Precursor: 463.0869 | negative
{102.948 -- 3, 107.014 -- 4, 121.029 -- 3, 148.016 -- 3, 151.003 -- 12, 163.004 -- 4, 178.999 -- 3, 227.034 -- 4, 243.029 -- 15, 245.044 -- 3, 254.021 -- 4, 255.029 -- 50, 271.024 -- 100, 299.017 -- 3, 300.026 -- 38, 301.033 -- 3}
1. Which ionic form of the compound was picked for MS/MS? [M-H]-
2. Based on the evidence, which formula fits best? C21H20O12
3. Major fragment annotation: 300.026 C15H8O7-; 271.024 C14H7O6-; 255.029 C14H7O5-; 254.021 C14H6O5-; 151.003 C7H3O4-
4. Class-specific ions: 151.003 = flavonoid A-ring RDA ion (1,3A-)
5. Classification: Flavonoids / Flavonoid glycosides
6. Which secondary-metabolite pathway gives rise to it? Shikimates and Phenylpropanoids > Flavonoids
7. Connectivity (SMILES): O=c1c(OC2OC(CO)C(O)C(O)C2O)c(-c2ccc(O)c(O)c2)oc2cc(O)cc(O)c12
8. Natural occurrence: Hypericum perforatum, Malus pumila and 1008 more
9. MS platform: Orbitrap ID-X
10. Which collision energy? NCE 60%
